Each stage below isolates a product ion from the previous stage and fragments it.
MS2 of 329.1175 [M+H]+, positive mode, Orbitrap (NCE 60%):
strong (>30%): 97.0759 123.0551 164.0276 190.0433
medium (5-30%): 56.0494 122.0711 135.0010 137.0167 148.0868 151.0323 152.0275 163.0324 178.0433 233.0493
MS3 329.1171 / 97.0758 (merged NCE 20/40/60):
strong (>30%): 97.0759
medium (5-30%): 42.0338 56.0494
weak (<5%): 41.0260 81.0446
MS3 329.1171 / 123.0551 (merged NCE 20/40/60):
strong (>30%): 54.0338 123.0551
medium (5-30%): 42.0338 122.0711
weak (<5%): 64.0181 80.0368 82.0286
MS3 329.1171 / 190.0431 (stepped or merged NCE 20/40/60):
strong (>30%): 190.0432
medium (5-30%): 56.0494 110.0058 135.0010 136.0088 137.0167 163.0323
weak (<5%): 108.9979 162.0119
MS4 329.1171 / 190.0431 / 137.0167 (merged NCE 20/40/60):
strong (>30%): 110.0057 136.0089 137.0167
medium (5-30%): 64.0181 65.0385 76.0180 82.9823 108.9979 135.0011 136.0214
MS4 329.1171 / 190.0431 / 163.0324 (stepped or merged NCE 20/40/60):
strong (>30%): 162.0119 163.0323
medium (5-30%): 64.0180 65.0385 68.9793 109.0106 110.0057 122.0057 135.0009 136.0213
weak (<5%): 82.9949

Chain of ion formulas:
C15H17N6OS+, minus C10H8N4OS gives C5H9N2+
C15H17N6OS+, minus C9H10N4S gives C6H7N2O+
C15H17N6OS+, minus C6H9N3O gives C9H8N3S+, minus C3H3N gives C6H5N2S+
C15H17N6OS+, minus C6H9N3O gives C9H8N3S+, minus CHN gives C8H7N2S+
FORMULA: C15H16N6OS
SMILES: Cc1cc(C(=O)NC2CN(c3ncnc4ccsc34)C2)n(C)n1
